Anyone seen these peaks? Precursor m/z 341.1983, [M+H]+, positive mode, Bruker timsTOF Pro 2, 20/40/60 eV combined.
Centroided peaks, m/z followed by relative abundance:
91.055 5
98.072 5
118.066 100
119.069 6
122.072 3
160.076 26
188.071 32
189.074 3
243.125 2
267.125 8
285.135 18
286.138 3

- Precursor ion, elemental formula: C19H25N4O2+
- Characteristic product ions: 91.055 = benzyl/tropylium
- Which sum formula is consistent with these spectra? C19H24N4O2
- Structural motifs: amide; benzene ring; pyrazole
- Which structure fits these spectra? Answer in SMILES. CC(=O)N1c2ccccc2CC1C(=O)Nc1cc(C)nn1C(C)(C)C
